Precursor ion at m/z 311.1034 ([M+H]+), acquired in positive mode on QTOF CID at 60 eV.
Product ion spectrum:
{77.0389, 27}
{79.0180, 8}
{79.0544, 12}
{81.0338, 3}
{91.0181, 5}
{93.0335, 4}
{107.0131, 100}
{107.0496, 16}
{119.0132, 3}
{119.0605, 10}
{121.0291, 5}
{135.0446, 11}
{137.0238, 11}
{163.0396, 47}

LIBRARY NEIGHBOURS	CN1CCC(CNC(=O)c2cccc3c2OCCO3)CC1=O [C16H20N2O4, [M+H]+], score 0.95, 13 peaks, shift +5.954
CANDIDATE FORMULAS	C8H16FN6O4P (+2.1 ppm), C17H14N2O4 (+2.5 ppm), C13H18F3O3P (+5.0 ppm), C11H15N6O3P (+5.8 ppm); 59 CHNOPSFCl formulas within 10 ppm
FORMULA	C17H14N2O4
FRAGMENTS	163.0396 C9H7O3+; 107.0496 C7H7O+; 107.0131 C6H3O2+; 79.0544 C6H7+; 77.0389 C6H5+
SMILES	O=C1CN(C(=O)c2cccc3c2OCCO3)c2ccccc2N1
